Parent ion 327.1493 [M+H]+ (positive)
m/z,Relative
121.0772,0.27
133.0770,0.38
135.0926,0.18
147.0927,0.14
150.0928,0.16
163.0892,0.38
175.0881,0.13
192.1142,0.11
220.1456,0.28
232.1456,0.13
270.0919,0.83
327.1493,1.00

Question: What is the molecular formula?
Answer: C14H22N4O3S
Question: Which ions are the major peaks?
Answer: 270.0919 C11H16N3O3S+; 163.0892 C6H15N2OS+; 133.0770 C8H9N2+
Question: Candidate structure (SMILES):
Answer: O=C1CCC(CNS(C)(=O)=O)C(c2nccn2C)N1C1CC1
Question: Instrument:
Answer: Bruker timsTOF Pro 2
Question: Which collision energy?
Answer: stepped 20/40/60 eV
Question: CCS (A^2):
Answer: 170.5
